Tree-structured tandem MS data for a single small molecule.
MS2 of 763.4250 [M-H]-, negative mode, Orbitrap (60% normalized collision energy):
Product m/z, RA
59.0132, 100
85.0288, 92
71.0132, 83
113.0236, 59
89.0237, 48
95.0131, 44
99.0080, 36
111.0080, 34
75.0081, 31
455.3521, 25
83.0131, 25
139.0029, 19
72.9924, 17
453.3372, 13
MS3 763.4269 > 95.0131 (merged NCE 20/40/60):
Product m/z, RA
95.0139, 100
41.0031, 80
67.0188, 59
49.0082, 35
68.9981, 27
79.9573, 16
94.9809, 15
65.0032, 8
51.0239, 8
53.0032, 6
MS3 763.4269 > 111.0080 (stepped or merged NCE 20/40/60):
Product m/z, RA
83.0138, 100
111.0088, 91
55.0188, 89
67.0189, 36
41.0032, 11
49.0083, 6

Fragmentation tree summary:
C41H63O13- -(C36H60O11)-> C5H3O2-
C41H63O13- -(C36H60O10)-> C5H3O3-
FORMULA: C41H64O13
SMILES: C12(C)CCC3(C(=O)O)CCC(C)(C)CC3C1=CCC1C3(C)CCC(OC4OC(C(=O)O)C(O)C(OC5OCC(O)C(O)C5O)C4O)C(C)(C)C3CCC12C
NAME: Momordin Ic
